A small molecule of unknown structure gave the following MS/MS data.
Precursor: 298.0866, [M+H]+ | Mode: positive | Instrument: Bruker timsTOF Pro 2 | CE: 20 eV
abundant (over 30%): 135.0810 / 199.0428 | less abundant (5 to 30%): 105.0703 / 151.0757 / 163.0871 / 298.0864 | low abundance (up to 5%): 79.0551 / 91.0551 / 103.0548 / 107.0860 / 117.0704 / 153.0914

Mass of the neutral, [M+H]+ basis: 298.0866 - 1.0073 = 297.0793 Da
Of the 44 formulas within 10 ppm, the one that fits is C12H15N3O4S (+3.4 ppm, RDBE 7).
Fragments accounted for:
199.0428 C9H11O3S+, loss of C3H5N3O
135.0810 C9H11O+, loss of C3H5N3O3S
107.0860 C8H11+, loss of C4H5N3O4S
105.0703 C8H9+, loss of C4H7N3O4S
Fragment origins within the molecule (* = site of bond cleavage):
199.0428 *S(=O)(=O)c1cc(C)c(OC)c(C)c1
135.0810 *c1cc(C)c(OC)c(C)c1
107.0860 *c1cc(C)c(*)c(C)c1
105.0703 *c1cc(C)c(*)c(C)c1
Verdict: COc1c(C)cc(S(=O)(=O)Nc2nnc(C)o2)cc1C (formula C12H15N3O4S).
